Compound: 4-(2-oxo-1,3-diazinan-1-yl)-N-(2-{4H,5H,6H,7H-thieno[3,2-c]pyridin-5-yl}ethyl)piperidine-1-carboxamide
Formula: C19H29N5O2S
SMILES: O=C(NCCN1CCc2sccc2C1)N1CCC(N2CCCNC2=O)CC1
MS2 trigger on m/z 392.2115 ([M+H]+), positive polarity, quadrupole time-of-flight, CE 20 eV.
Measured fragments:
[184.145, 962] (C9H18N3O+)
[209.075, 313] (C10H13N2OS+)
[253.167, 53] (C12H21N4O2+)
[392.212, 1000] (C19H30N5O2S+)
CCS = 185.3
